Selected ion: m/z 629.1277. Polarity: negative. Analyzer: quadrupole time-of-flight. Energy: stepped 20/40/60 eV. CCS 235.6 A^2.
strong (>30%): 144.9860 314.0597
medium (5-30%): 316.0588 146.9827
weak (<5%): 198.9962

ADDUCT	[2M-H]-
FORMULA	C14H15ClFNO4
PRECURSOR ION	C28H29Cl2F2N2O8-
FRAGMENTS	314.0597 C14H14ClFNO4-; 144.9860 C6H3ClFO-
GROUPS	carboxylic acid, amide, benzene ring, pyrrolidine, aryl fluoride, aryl chloride
NAME	(2R)-1-[2-(2-chloro-4-fluorophenoxy)propanoyl]pyrrolidine-2-carboxylic acid
SMILES	CC(Oc1ccc(F)cc1Cl)C(=O)N1CCCC1C(=O)O
